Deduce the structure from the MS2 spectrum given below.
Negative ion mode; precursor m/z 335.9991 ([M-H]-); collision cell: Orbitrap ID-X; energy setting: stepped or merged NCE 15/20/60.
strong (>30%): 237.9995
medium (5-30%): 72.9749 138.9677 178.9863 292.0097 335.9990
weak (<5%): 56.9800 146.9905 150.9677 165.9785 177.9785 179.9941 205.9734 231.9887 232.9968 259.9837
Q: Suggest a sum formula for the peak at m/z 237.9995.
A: C10H8NO2S2-
Q: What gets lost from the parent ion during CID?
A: CO2 (carbon dioxide) to 292.0097
Q: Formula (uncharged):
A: C14H11NO5S2
Q: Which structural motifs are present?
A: carboxylic acid; ester; amide; methoxy; thiophene
Q: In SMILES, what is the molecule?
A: O=C(O)C=CC(=O)Nc1cc(-c2cccs2)sc1C(=O)OC
